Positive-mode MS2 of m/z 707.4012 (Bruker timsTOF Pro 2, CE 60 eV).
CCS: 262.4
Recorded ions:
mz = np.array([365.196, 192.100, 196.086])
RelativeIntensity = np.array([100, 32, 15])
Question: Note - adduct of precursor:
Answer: [2M+Na]+
Question: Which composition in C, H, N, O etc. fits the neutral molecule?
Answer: C19H26N4O2
Question: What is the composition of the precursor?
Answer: C38H52N8NaO4+
Question: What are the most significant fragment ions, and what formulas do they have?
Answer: 196.086 C10H11N3Na+; 192.100 C9H15NNaO2+
Question: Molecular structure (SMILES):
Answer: CN(C(=O)CCCNC(=O)C(C)(C)C)c1cc(-c2ccccc2)[nH]n1
